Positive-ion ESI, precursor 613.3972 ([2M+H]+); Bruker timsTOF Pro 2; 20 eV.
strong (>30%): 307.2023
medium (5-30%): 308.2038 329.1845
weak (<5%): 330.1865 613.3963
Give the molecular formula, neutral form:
C17H26N2O3
RDBE:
6
